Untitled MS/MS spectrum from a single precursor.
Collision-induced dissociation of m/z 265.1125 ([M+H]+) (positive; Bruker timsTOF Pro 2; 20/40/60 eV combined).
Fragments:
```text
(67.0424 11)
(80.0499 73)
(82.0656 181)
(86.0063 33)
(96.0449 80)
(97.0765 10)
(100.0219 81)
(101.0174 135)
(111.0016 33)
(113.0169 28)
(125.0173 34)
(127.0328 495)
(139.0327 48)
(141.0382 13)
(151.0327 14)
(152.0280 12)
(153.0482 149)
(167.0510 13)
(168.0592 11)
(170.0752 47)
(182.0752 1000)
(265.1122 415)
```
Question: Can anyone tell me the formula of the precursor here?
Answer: C12H17N4OS+
Question: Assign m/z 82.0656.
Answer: C5H8N+
Question: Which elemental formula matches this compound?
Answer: C12H16N4OS
Question: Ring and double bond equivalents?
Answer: 7
Question: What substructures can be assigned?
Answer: tertiary amine; aniline nitrogen; piperazine; thiazole
Question: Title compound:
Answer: 1-[(5-methyl-1,3-oxazol-2-yl)methyl]-4-(1,3-thiazol-2-yl)piperazine
Question: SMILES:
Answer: Cc1cnc(CN2CCN(c3nccs3)CC2)o1
